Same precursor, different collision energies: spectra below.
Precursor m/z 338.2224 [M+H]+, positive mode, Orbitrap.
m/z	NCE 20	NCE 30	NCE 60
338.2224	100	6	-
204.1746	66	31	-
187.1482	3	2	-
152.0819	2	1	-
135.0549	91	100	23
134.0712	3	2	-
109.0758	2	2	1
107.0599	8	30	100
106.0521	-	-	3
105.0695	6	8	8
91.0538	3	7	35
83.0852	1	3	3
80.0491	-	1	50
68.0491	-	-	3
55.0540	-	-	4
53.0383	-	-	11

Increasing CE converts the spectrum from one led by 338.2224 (C21H28N3O+) to one led by 107.0599 (C6H7N2+).
FRAGMENTS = 204.1746 C14H22N+, 135.0549 C7H7N2O+, 107.0599 C6H7N2+, 91.0538 C7H7+, 80.0491 C5H6N+, 53.0383 C4H5+
FORMULA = C21H27N3O
NAME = rac-(1R,2R)-N-[(1-benzylcyclohexyl)methyl]-2-(1H-imidazol-4-yl)cyclopropane-1-carboxamide
SMILES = O=C(NCC1(Cc2ccccc2)CCCCC1)C1CC1c1c[nH]cn1
